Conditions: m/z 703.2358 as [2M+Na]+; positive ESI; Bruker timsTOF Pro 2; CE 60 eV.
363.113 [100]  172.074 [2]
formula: C19H17FN2O3
smiles: COc1cc(C(=O)NCc2cc3ccccc3n(C)c2=O)ccc1F
